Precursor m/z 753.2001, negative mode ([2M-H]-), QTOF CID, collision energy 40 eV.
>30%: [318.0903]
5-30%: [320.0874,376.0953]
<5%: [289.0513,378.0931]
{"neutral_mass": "377.1030", "formula": "C19H20ClNO5", "fragments": "376.0953 C19H19ClNO5-, 318.0903 C17H17ClNO3-", "smiles": "CCOc1cc(C(=O)NC(C)c2cccc(Cl)c2)ccc1OCC(=O)O", "name": "2-(4-{[1-(3-chlorophenyl)ethyl]carbamoyl}-2-ethoxyphenoxy)acetic acid"}
